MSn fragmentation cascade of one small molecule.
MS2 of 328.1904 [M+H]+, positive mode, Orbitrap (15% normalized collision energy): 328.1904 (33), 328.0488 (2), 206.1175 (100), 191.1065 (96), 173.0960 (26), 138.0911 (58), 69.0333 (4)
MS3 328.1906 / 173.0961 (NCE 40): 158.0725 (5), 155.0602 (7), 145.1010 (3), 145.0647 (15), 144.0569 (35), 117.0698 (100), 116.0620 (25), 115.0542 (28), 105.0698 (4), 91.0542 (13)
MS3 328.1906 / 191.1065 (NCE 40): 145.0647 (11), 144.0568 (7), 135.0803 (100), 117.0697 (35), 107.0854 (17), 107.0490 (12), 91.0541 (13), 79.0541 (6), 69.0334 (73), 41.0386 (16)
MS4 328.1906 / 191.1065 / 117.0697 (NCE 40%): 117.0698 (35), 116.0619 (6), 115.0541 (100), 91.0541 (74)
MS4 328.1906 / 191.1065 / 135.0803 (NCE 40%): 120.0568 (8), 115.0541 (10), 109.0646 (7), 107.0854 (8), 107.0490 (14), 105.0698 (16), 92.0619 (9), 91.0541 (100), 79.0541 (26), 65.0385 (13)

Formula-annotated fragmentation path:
C20H26NO3+, minus C8H13NO2 gives C12H13O+
C20H26NO3+, minus C8H11NO gives C12H15O2+, minus C3H6O2 gives C9H9+
C20H26NO3+, minus C8H11NO gives C12H15O2+, minus C3H4O gives C9H11O+
formula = C20H25NO3
smiles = CCc1ccc(OCCCC(=O)Nc2cc(C)ccc2OC)cc1
